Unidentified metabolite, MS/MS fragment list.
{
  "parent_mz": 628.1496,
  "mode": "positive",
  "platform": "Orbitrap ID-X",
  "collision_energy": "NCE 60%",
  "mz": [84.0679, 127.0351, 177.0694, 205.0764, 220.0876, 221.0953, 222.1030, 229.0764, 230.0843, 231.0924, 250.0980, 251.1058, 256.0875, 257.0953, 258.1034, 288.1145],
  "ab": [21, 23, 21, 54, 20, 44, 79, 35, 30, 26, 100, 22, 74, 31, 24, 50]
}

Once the [M+H]+ adduct is accounted for, M = 628.1496 - 1.0073 = 627.1423 Da.
Mass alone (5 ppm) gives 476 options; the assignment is C29H27F2N5O5S2, error +0.2 ppm, RDBE 18.
Observed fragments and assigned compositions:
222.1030 C14H12N3+, loss of C15H16F2N2O5S2
177.0694 C6H13N2O2S+, loss of C23H15F2N3O3S
84.0679 C4H8N2+, loss of C25H20F2N3O5S2
Fragment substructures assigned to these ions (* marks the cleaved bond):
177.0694 *CN1CCN(S(C)(=O)=O)CC1
84.0679 *N1CCN(*)CC1
The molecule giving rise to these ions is COc1ncc(-c2ccc3nccc(C#CCN4CCN(S(C)(=O)=O)CC4)c3c2)cc1NS(=O)(=O)c1ccc(F)cc1F (C29H27F2N5O5S2).
